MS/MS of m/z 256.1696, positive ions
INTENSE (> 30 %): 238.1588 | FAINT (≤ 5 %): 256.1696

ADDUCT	[M+H]+
CANDIDATE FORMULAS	C17H21NO (0.0 ppm), C9H23ClFN5 (-1.1 ppm), C7H19F2N7O (+1.6 ppm), C14H22FNO2 (-4.4 ppm)
FORMULA	C17H21NO
FRAGMENTS	238.1588 C17H20N+
SMILES	Cc1cccc(C#CC2(O)CCCC3NCCC32)c1
NAME	UNII-3I7Q54OZV9
INSTRUMENT	Orbitrap ID-X
COLLISION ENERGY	NCE 15
